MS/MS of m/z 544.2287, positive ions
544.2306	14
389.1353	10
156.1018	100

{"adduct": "[M+H]+", "candidate_formulas": "C28H31F6NO3 (+1.1 ppm), C33H35Cl2N3 (+1.1 ppm), C26H36F3N3O2S2 (+2.4 ppm), C15H36F3N9O5S2 (-3.4 ppm), C17H40ClF2N7O4S2 (-4.7 ppm); 187 CHNOPSFCl formulas within 5 ppm", "formula": "C28H31F6NO3", "fragments": "156.1018 C8H14NO2+", "smiles": "CC(c1ccc2ccc(OC3CCC(C(F)(F)F)CC3)c(C(F)(F)F)c2c1)N1C2CCC1CC(C(=O)O)C2", "name": "Autotaxin modulator 1", "instrument": "Orbitrap ID-X", "collision_energy": "20% (normalized)"}
